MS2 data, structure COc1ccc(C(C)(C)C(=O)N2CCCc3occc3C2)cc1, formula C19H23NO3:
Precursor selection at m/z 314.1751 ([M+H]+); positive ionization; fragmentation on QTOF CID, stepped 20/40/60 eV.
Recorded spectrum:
ABUNDANT (>30%):
149.0970 [C10H13O+]; 121.0656 [C8H9O+]
LESS ABUNDANT (5-30%):
314.1760 [C19H24NO3+]; 91.0551 [C7H7+]; 77.0395 [C6H5+]; 109.0655 [C7H9O+]; 93.0708 [C7H9+]
LOW ABUNDANCE (<5%):
103.0551 [C8H7+]; 94.0421 [C6H6O+]
